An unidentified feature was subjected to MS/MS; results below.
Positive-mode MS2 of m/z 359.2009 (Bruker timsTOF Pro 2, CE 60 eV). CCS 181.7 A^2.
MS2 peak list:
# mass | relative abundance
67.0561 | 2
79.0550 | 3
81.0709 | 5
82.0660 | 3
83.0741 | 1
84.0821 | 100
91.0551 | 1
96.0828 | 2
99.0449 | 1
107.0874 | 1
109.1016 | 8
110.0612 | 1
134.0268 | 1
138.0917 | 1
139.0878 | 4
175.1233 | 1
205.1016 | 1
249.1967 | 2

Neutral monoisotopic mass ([M+H]+): 359.2009 - 1.0073 = 358.1936 Da
53 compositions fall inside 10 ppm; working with C17H30N2O4S (+2.8 ppm; RDBE 4).
Explaining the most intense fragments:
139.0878 C7H11N2O+, loss of C10H20O3S
109.1016 C8H13+, loss of C9H18N2O4S
84.0821 C5H10N+, loss of C12H21NO4S; tetrahydropyridinium (piperidine type)
81.0709 C6H9+, loss of C11H22N2O4S
79.0550 C6H7+, loss of C11H24N2O4S
Q: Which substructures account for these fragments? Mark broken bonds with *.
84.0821 *C1CCCN(*)C1
Top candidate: 2-[1-(2-propyloxane-4-carbonyl)piperidin-3-yl]-1lambda6,2-thiazolidine-1,1-dione, C17H30N2O4S, SMILES N1(C2CCCN(C(=O)C3CCOC(CCC)C3)C2)CCCS1(=O)=O
